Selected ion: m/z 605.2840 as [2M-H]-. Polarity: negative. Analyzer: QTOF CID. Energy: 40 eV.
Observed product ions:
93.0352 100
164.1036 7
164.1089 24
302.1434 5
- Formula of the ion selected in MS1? C34H41N2O8-
- Which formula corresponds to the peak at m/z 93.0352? C6H5O-
- What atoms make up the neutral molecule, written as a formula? C17H21NO4
- In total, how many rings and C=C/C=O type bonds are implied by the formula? 8
- Which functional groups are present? carboxylic acid; amide; benzene ring
- Structural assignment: CC(COc1ccccc1)(NC(=O)C1CC1C1CC1)C(=O)O
